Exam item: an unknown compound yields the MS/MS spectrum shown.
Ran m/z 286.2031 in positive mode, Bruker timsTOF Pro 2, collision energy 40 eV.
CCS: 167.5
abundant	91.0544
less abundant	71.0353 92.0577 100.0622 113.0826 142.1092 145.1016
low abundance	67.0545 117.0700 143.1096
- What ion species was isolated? [M+H]+
- What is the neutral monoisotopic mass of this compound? 285.1953
- Precursor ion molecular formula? C16H24N5+
- Major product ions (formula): 142.1092 C5H12N5+, 113.0826 C4H9N4+, 100.0622 C2H6N5+, 91.0544 C7H7+, 71.0353 CH3N4+
- Assign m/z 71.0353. CH3N4+
- m/z 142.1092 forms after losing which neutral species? C11H12
- What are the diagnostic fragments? 91.0544 = benzyl/tropylium
- Anyone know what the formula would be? C16H23N5
- Degree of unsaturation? 8
- Which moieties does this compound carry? secondary amine; benzene ring
- Predicted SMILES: CCCn1nnnc1CNC(c1ccccc1)C1CCC1
